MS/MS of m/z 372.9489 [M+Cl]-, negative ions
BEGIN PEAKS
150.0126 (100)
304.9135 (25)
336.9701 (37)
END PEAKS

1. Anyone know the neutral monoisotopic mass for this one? 337.9796
2. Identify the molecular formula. C13H8Cl2N4OS
3. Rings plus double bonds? 11
4. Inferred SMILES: c1c(NC(=O)Nc2ccc3nnsc3c2)ccc(Cl)c1Cl
5. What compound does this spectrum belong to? BTdCPU
6. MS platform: Orbitrap ID-X
7. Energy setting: NCE 20
